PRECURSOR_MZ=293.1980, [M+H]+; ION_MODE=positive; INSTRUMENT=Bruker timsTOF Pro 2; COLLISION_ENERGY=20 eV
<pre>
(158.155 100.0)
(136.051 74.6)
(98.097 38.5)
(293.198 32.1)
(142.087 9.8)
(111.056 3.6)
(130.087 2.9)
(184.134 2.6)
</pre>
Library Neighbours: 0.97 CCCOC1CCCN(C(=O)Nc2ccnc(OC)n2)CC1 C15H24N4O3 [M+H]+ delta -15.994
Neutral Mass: 292.1899
Candidate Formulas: C8H24N10S (+0.4 ppm), C15H24N4O2 (+2.7 ppm), C14H29ClN2O2 (-3.5 ppm), C14H28O6 (+7.3 ppm), C10H22F2N8 (-9.7 ppm); 11 CHNOPSFCl formulas within 10 ppm
Formula: C15H24N4O2
Precursor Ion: C15H25N4O2+
Smiles: n1c(NC(=O)N2CCCC(OCCC)CC2)ccnc1C
